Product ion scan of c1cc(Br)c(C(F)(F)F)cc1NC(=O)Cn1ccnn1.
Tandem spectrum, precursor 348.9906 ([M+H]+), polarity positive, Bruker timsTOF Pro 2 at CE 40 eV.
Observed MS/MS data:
70.0404 [37.2] 82.0401 [19.3] 126.0286 [4.1] 132.0450 [12.9] 172.0379 [37.4] 173.0450 [86.0] 201.0405 [100.0] 203.0623 [21.5] 221.0499 [4.3] 237.9501 [3.5] 251.9638 [62.9]
